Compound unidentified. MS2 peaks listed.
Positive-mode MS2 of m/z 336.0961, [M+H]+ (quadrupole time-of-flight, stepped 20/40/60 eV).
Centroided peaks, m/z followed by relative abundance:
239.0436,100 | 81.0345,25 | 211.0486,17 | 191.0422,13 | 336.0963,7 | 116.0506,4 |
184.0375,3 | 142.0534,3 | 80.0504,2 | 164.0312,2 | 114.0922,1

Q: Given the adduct [M+H]+, what is the neutral mass? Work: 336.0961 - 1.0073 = 335.0888 Da.
Elemental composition C16H12F3N3O2 (+2.0 ppm, RDBE 11), picked from 80 formulas within 10 ppm.
Interpreting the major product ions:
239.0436 C11H6F3N2O+, loss of C5H7NO
211.0486 C10H6F3N2+, loss of C6H7NO2
Each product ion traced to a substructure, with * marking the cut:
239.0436 *C(=O)c1cccc(-n2nccc2C(F)(F)F)c1
211.0486 *c1cccc(-n2nccc2C(F)(F)F)c1
Answer: N-[(furan-3-yl)methyl]-3-[5-(trifluoromethyl)-1H-pyrazol-1-yl]benzamide; C16H12F3N3O2; O=C(NCc1ccoc1)c1cccc(-n2nccc2C(F)(F)F)c1
Isomers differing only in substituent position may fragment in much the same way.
